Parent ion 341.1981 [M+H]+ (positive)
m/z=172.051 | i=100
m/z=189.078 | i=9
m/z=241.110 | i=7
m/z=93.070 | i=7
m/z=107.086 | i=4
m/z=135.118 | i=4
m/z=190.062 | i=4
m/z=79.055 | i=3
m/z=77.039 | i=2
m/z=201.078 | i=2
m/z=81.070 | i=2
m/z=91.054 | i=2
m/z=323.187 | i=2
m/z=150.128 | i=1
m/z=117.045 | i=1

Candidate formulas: C16H33FO2S2 (+0.7 ppm), C11H26ClFN8O (+1.8 ppm), C19H24N4O2 (+2.6 ppm), C14H24F4N4O (+6.5 ppm); 37 CHNOPSFCl formulas within 10 ppm. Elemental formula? C19H24N4O2. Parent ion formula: C19H25N4O2+. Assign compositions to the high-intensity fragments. 241.110 C13H13N4O+, 189.078 C9H9N4O+, 172.051 C9H6N3O+. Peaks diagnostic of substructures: 77.039 = phenyl. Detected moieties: amide, alcohol, benzene ring, pyrrolidine. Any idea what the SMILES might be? C1CCCC(C2CCCN2C(=O)c2ncn(-c3ccccc3)n2)C1O. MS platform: Bruker timsTOF Pro 2. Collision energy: 40 eV. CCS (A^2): 183.8.
